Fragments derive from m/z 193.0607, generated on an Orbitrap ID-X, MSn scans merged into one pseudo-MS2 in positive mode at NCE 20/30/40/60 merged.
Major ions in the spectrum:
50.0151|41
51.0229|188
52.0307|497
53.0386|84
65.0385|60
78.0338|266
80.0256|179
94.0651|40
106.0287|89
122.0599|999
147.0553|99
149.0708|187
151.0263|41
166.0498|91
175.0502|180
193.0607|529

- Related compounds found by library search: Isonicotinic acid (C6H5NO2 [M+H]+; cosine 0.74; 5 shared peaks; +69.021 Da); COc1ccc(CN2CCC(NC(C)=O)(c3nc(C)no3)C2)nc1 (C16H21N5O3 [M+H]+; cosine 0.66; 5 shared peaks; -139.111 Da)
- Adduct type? [M+H]+
- Formula: C9H8N2O3
- Candidate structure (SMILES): c1(C(=O)O)cnn2cc(OC)ccc12
